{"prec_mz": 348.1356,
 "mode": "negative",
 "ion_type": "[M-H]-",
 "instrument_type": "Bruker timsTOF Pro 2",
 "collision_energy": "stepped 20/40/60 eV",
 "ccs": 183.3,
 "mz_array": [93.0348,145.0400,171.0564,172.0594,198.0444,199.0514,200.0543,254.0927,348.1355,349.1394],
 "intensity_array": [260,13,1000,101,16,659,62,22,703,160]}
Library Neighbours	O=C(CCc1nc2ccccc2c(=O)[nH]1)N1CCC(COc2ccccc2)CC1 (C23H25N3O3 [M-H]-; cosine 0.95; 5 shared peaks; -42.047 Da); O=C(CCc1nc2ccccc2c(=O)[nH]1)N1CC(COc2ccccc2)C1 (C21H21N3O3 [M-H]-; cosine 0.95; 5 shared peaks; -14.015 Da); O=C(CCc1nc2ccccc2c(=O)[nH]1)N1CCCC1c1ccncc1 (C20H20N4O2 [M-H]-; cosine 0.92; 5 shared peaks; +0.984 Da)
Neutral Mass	349.1426
Formula	C20H19N3O3
Groups	amide; benzene ring; pyrimidine
Smiles	O=C(CCc1nc2ccccc2c(=O)[nH]1)N1CC(Oc2ccccc2)C1
